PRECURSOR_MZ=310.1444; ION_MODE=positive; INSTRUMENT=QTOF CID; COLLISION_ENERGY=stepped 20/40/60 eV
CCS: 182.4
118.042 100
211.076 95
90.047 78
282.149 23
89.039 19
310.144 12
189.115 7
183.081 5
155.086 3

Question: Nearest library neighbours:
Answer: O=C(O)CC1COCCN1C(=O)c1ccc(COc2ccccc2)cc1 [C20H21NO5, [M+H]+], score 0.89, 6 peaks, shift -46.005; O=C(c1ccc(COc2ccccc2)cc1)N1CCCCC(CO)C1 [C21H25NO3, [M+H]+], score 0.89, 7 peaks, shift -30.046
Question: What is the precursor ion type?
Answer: [M+H-NH3]+
Question: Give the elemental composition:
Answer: C19H22N2O3
Question: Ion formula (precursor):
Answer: C19H20NO3+
Question: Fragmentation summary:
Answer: 211.076 C14H11O2+, 118.042 C8H6O+, 90.047 C7H6+
Question: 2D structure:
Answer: CC(C)(CNC(=O)c1ccc(COc2ccccc2)cc1)C(N)=O
